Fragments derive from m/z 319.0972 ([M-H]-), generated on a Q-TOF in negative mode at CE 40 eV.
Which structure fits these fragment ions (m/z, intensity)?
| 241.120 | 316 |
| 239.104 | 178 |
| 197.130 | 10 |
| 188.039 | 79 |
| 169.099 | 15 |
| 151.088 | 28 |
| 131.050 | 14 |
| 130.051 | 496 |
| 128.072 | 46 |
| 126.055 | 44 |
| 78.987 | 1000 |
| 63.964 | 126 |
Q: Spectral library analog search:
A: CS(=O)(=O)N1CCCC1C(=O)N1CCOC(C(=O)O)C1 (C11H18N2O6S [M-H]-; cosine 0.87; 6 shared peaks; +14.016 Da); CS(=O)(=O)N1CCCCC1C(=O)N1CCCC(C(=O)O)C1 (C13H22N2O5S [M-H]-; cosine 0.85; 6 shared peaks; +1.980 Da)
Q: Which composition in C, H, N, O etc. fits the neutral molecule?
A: C12H20N2O6S
Q: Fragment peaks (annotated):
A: 241.120 C11H17N2O4-, 239.104 C11H15N2O4-, 130.051 C5H8NO3-, 78.987 CH3O2S-, 63.964 O2S-
Q: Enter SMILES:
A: C(=O)(O)C1CN(C(=O)C2CCCCN2S(C)(=O)=O)CCO1
